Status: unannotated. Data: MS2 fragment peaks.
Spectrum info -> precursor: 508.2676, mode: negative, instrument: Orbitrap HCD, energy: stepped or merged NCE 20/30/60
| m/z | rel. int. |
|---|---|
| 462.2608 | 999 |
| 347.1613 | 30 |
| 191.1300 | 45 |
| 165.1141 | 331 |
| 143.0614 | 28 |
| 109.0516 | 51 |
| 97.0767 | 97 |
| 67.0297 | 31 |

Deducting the [M+HCOO]- adduct from the precursor gives 508.2676 - 44.9982 = 463.2694 Da.
Formula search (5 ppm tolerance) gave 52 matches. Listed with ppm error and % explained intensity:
C25H33N7O2 -0.4 ppm, 100%
C22H37ClF3N5 +0.9 ppm, 96%
C20H36F3N7S -2.4 ppm, 100%
C20H33F4N7O +2.4 ppm, 100%
C22H34FN7O3 -2.8 ppm, 100%
Parsimony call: C25H33N7O2 (-0.4 ppm, RDBE 13) beats C20H36F3N7S, which covers the fragments equally but needs more heteroatom kinds.
Explained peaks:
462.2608 C25H32N7O2-, loss of formic acid from the adduct (CH2O2)
191.1300 C10H15N4-, loss of C16H19N3O4
165.1141 C8H13N4-, loss of C18H21N3O4
67.0297 C3H3N2-, loss of C23H31N5O4
Fragment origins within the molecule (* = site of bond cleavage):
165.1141 *Nc1nc(NCCCC)ncc1*
67.0297 *n1ccnc1
Name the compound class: Imidazoles
The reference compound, CCCCNc1ncc(C(=O)NCc2ccc(-n3ccnc3)cc2)c(NC2CCC(O)CC2)n1, has the formula C25H33N7O2.
